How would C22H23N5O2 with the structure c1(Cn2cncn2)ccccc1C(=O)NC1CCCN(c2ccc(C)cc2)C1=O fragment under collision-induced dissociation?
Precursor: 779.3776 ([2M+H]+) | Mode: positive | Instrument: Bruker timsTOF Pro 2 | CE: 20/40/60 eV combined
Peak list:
160.112; 6 C11H14N+ / 186.066; 28 C10H8N3O+ / 321.161; 57 C20H21N2O2+ / 390.193; 100 C22H24N5O2+.
